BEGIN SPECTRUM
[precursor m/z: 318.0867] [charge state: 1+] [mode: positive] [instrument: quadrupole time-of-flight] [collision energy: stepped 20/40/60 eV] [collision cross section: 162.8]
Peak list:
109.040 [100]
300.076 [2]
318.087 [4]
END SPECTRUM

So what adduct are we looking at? [M+H]+. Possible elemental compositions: C10H21ClNO6P (-0.2 ppm), C13H11F4N3O2 (+2.2 ppm), C12H17Cl2N5O (-5.0 ppm); 62 CHNOPSFCl formulas within 10 ppm. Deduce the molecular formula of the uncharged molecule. C13H11F4N3O2. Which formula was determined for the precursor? C13H12F4N3O2+. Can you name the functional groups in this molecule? amide, benzene ring, pyrazole, trifluoromethyl, aryl fluoride. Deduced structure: Cc1cc(C(=O)Nc2ccc(F)cc2OCC(F)(F)F)[nH]n1.
